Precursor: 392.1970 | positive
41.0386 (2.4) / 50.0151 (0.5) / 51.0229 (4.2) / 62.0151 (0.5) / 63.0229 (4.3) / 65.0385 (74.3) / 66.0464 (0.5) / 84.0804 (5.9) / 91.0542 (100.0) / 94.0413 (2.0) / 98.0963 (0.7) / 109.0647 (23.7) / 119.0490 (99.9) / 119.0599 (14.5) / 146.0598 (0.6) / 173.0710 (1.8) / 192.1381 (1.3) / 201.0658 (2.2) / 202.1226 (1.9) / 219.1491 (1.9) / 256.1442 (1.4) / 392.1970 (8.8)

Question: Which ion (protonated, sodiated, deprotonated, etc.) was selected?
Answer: [M+H]+
Question: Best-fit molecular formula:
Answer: C23H25N3O3
Question: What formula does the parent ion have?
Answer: C23H26N3O3+
Question: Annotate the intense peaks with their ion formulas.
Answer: 119.0490 C8H7O+; 91.0542 C7H7+; 65.0385 C5H5+
Question: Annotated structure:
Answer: Cc1ccc(C(=O)N2CCC(NC(=O)Cc3ccc4c(c3)NC(=O)C4)CC2)cc1
Question: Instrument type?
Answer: Orbitrap ID-X, MSn scans merged into one pseudo-MS2
Question: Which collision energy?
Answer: stepped or merged NCE 20/30/40/60
